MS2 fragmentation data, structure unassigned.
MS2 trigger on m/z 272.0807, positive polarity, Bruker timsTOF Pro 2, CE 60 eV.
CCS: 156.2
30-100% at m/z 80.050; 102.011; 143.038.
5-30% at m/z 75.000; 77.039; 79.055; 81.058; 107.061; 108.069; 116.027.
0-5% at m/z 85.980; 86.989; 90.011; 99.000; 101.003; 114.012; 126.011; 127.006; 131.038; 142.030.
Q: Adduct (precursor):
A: [M+H]+
Q: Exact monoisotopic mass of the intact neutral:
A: 271.0724
Q: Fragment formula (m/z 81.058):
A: C5H7N+
Q: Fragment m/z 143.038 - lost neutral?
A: C5H7NO3
Q: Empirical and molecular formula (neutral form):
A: C11H14ClN3O3
Q: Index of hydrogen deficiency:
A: 6
Q: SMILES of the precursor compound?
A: Cc1nn(CC(=O)NC2(C(=O)O)CC2)c(C)c1Cl
